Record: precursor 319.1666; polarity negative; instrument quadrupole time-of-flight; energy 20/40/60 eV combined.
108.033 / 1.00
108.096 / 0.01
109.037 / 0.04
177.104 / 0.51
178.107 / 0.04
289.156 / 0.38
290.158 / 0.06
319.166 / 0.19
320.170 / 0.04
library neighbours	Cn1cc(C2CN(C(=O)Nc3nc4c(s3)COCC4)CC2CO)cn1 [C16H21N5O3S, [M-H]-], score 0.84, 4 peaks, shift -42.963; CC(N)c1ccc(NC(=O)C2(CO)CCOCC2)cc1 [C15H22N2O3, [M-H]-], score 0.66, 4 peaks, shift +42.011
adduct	[M-H]-
neutral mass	320.1736
candidate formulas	C17H24N2O4 (+0.8 ppm), C14H25FN2O5 (-2.7 ppm), C20H23F3 (-4.1 ppm), C15H23F3N2O2 (+8.5 ppm); 27 CHNOPSFCl formulas within 10 ppm
formula	C17H24N2O4
fragments	289.156 C16H21N2O3-; 177.104 C10H13N2O-; 108.033 C5H4N2O-
groups	amide; alcohol; pyridine
smiles	O=C(Nc1ccc(OC2CCCC2)nc1)C1(CO)CCOCC1
